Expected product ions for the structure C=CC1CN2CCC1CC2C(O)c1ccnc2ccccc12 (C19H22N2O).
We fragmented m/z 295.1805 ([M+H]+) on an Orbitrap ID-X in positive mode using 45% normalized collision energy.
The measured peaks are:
44.0496, 0.167 | 67.0542, 0.188 | 79.0542, 0.508 | 81.0698, 1.000 | 82.0652, 0.143
130.0652, 0.298 | 134.0964, 0.166 | 142.0652, 0.201 | 143.0729, 0.128 | 144.0809, 0.136
154.0651, 0.190 | 156.0808, 0.281 | 168.0809, 0.384 | 180.0809, 0.126 | 277.1703, 0.523
295.1809, 0.898
